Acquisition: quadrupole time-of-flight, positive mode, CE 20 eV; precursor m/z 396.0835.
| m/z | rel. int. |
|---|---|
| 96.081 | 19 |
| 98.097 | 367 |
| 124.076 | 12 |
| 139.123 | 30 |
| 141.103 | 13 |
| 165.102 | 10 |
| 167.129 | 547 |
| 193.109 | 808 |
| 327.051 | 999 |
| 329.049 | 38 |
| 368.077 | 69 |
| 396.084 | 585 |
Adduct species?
[M+H]+
Monoisotopic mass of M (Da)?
395.0757
The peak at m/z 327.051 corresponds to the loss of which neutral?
C2H3N3
What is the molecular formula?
C16H19BrFN5O
What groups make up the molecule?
urea; benzene ring; piperidine; aryl fluoride; aryl bromide
Elucidated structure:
c1cc(F)cc(CNC(=O)N2CCCC(Cn3ccnn3)C2)c1Br
